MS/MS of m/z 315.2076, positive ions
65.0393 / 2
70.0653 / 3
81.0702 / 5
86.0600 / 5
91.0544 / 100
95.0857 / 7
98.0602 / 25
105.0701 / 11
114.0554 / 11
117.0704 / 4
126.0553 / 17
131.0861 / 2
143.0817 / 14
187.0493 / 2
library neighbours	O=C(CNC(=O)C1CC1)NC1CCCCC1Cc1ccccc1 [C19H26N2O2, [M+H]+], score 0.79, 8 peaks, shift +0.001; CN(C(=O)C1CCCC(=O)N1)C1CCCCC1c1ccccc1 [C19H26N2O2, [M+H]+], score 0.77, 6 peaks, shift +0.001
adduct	[M+H]+
formula	C19H26N2O2
fragments	126.0553 C6H8NO2+, 98.0602 C5H8NO+, 91.0544 C7H7+
diagnostic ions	91.0544 = benzyl/tropylium
smiles	O=C1CCC(C(=O)NC2CCCCC2Cc2ccccc2)CN1
instrument	Bruker timsTOF Pro 2
collision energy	40 eV
ccs	177.3
